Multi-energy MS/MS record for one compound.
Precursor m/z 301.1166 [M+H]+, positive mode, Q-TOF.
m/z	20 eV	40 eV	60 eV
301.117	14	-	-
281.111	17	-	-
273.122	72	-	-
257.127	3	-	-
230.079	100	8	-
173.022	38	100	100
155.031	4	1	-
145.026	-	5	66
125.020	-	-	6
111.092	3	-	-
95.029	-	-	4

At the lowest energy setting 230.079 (C11H11F3NO+) is the base peak; at the highest, 173.022 (C8H4F3O+) is.
fragments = 281.111 C14H15F2N2O2+; 273.122 C13H16F3N2O+; 230.079 C11H11F3NO+; 173.022 C8H4F3O+; 145.026 C7H4F3+
formula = C14H15F3N2O2
smiles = CC1C(=O)NCCCN1C(=O)c1cccc(C(F)F)c1F
